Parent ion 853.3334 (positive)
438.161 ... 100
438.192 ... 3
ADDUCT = [2M+Na]+
FORMULA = C22H23F2N3O3
RDBE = 12
INSTRUMENT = Bruker timsTOF Pro 2
COLLISION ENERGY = 40 eV
CCS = 274.2
